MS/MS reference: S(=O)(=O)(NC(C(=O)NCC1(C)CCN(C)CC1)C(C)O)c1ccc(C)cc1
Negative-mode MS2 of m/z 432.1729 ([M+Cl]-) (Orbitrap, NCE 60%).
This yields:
155.0166 (100, C7H7O2S-), 107.0498 (3, C7H7O-), 91.0548 (13, C7H7-), 89.0239 (5), 63.9619 (25, O2S-)
